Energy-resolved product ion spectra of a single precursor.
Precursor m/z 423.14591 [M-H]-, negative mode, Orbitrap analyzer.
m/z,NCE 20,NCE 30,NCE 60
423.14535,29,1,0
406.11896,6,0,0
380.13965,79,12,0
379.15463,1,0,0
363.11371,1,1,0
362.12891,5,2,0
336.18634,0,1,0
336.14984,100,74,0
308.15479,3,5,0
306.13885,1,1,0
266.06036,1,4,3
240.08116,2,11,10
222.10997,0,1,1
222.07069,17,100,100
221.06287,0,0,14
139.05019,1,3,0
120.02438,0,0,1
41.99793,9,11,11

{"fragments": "380.13965 C21H19FN3O3-; 336.14984 C20H19FN3O-; 41.99793 CNO-", "formula": "C22H21FN4O4", "smiles": "NC(=O)NCCCC(NC(=O)c1cc(-c2ccc(F)cc2)nc2ccccc12)C(=O)O", "name": "EiM08-22274"}
